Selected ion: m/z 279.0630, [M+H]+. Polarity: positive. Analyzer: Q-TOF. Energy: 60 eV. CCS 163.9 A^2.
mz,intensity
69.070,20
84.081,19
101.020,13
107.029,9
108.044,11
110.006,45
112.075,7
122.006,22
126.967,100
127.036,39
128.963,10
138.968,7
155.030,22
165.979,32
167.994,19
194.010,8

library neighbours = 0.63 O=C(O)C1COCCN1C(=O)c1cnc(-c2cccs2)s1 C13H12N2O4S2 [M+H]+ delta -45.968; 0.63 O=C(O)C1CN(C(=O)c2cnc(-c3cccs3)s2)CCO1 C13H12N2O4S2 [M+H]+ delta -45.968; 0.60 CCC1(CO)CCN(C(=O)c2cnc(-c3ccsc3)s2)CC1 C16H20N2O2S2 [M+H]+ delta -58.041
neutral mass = 278.0548
formula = C13H14N2OS2
fragments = 167.994 C7H6NS2+; 165.979 C7H4NS2+; 112.075 C6H10NO+; 84.081 C5H10N+; 69.070 C5H9+
rdbe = 8
smiles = O=C(c1cnc(-c2cccs2)s1)N1CCCCC1
